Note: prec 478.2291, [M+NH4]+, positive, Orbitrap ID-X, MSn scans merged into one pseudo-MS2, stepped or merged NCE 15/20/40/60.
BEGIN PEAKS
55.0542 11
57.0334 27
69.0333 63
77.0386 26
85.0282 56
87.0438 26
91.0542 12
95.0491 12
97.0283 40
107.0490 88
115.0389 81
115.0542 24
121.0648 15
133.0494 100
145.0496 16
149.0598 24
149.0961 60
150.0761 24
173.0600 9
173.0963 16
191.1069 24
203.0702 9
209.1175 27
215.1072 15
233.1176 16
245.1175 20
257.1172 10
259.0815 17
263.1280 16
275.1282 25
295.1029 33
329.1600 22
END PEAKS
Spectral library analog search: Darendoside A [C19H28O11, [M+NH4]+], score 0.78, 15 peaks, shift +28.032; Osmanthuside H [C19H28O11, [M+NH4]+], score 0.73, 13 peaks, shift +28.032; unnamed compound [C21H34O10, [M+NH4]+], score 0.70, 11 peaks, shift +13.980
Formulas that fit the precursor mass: C15H31ClF2N8O2S (+1.2 ppm), C21H32O11 (+1.8 ppm), C20H33ClF4N2OS (+3.1 ppm); 104 CHNOPSFCl formulas within 5 ppm
Give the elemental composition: C21H32O11
Q: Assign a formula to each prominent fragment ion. 295.1029 C11H19O9+; 149.0961 C10H13O+; 133.0494 C5H9O4+; 115.0389 C5H7O3+; 107.0490 C7H7O+; 97.0283 C5H5O2+; 85.0282 C4H5O2+; 69.0333 C4H5O+
SMILES: OCC1(O)COC(OCC2OC(OC(C)CCc3ccc(O)cc3)C(O)C(O)C2O)C1O
Which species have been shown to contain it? Parthenocissus tricuspidata, Betula pubescens, Betula platyphylla, Acer maximowiczianum and 2 more
